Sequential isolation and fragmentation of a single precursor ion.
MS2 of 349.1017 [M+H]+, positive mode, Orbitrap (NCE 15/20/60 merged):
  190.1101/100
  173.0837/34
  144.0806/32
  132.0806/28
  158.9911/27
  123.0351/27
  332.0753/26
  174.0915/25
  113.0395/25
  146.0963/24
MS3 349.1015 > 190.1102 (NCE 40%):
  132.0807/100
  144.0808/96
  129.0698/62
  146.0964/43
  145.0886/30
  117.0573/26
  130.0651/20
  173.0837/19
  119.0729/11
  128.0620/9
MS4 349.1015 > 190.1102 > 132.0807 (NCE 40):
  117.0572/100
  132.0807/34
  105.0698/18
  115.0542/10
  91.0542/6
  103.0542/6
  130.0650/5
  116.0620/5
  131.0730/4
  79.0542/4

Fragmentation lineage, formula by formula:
C17H18FN2O3S+ -(C6H4FO2S)-> C11H14N2O+ -(C2H4NO)-> C9H10N+
So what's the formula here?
C17H17FN2O3S
Write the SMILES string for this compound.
O=C1CCC(NS(=O)(=O)c2ccc(F)cc2)C(c2ccccc2)N1
